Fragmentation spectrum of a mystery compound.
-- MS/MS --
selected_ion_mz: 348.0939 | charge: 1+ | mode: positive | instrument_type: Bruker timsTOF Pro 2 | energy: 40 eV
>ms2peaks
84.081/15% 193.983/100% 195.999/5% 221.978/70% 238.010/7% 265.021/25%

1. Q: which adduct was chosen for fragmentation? [M+H]+
2. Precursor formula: C17H19ClN3OS+
3. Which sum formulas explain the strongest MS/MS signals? 265.021 C12H10ClN2OS+, 221.978 C10H5ClNOS+, 195.999 C9H7ClNS+, 193.983 C9H5ClNS+, 84.081 C5H10N+
4. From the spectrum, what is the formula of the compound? C17H18ClN3OS
5. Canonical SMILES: C(=O)(c1cnc(-c2ccccc2Cl)s1)N1CCN2CCC1CC2
